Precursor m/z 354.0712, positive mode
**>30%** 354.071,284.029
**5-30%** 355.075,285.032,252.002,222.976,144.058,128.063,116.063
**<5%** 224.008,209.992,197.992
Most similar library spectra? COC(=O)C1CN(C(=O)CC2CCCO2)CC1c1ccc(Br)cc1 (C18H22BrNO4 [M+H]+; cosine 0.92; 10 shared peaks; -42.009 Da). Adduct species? [M+H]+. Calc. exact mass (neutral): 353.0627. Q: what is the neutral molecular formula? C16H20BrNO3. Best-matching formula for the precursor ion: C16H21BrNO3+. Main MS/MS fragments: 284.029 C12H15BrNO2+; 252.002 C11H11BrNO+; 222.976 C10H8BrO+; 144.058 C10H8O+; 128.063 C10H8+. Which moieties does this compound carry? ester; amide; methoxy; benzene ring; pyrrolidine; aryl bromide. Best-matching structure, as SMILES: c1(Br)ccc(C2CN(C(=O)CCC)CC2C(=O)OC)cc1. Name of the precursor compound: rac-methyl (3R,4S)-4-(4-bromophenyl)-1-butanoylpyrrolidine-3-carboxylate. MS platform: Bruker timsTOF Pro 2. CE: 20/40/60 eV combined. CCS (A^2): 275.8.
